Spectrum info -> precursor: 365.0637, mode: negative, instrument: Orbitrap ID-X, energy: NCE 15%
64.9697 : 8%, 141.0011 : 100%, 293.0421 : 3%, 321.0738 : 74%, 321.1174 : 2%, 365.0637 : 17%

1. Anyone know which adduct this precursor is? [M-H]-
2. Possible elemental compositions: C16H18N2O4S2 (+0.5 ppm), C11H25Cl2N2O3PS (+2.5 ppm), C15H13F2N4O3P (+4.5 ppm), C12H17F2N4O3PS (-4.7 ppm); 77 CHNOPSFCl formulas within 5 ppm
3. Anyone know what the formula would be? C16H18N2O4S2
4. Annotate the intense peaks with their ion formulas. 321.0738 C15H17N2O2S2-; 141.0011 C6H5O2S-; 64.9697 HO2S-
5. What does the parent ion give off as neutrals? CO2 (carbon dioxide) to 321.0738
6. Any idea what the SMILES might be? O=C(O)C(c1ccsc1)N1CCN(S(=O)(=O)c2ccccc2)CC1
